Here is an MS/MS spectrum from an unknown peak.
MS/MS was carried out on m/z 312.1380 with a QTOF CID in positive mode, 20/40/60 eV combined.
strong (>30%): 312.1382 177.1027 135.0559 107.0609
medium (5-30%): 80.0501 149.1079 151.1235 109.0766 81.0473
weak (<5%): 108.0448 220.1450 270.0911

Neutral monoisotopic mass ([M+H]+): 312.1380 - 1.0073 = 311.1307 Da
Mass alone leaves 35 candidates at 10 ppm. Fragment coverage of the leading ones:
C12H15F2N7O +0.4 ppm, 100%
C14H21N3O3S +1.2 ppm, 100%
C15H22NO4P +6.7 ppm, 100%
C14H18FN3O4 +8.3 ppm, 100%
C10H17N9OS +9.8 ppm, 100%
Both C14H21N3O3S and C12H15F2N7O account for the product ions equally. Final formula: C14H21N3O3S (+1.2 ppm, RDBE 6).
Peak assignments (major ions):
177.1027 C10H13N2O+, loss of C4H9NO2S
151.1235 C9H15N2+, loss of C5H7NO3S
149.1079 C9H13N2+, loss of C5H9NO3S
135.0559 C7H7N2O+, loss of C7H15NO2S
109.0766 C6H9N2+, loss of C8H13NO3S
107.0609 C6H7N2+, loss of C8H15NO3S
80.0501 C5H6N+, loss of C9H16N2O3S
The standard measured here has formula C14H21N3O3S and structure CCCn1ncc(C(=O)NC2CCS(=O)(=O)C2)c1C1CC1.
Isomers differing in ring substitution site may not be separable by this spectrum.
